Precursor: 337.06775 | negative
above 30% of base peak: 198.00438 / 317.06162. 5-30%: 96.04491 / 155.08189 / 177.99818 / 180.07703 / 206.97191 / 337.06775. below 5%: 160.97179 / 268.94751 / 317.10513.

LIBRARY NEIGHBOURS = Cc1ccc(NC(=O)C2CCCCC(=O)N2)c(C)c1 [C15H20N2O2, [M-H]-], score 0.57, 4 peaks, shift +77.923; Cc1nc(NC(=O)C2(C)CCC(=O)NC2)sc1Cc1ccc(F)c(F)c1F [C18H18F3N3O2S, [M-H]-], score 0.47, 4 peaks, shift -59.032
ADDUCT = [M-H]-
NEUTRAL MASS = 338.0757
CANDIDATE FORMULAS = C16H11FN6S (+0.1 ppm), C14H13F2N4O2P (+1.8 ppm), C12H14ClF3N4O2 (-2.1 ppm), C15H10N6O4 (-3.9 ppm); 54 CHNOPSFCl formulas within 5 ppm
FORMULA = C12H14ClF3N4O2
FRAGMENTS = 317.06162 C12H12ClF2N4O2-; 198.00438 C5H4ClF3N3-; 177.99818 C5H3ClF2N3-
SMILES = FC(F)(F)Cn1cc(Cl)c(NC(=O)CC2CCCC(=O)N2)n1
INSTRUMENT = Orbitrap ID-X
COLLISION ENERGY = NCE 30%
